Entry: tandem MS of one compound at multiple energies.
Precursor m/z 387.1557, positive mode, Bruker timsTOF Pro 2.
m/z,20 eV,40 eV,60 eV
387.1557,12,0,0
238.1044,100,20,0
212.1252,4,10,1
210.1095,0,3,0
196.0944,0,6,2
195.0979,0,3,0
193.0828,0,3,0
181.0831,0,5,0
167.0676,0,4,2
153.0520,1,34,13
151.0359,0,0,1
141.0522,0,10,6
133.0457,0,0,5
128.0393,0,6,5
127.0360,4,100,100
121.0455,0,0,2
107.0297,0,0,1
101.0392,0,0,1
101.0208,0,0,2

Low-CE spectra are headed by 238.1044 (C13H14F2NO+); high-CE spectra are headed by 127.0360 (C7H5F2+).
{"adduct": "[M+H]+", "formula": "C18H24F2N2O3S", "smiles": "CC1CS(=O)(=O)CC1NC(=O)N1CCC(Cc2c(F)cccc2F)CC1"}
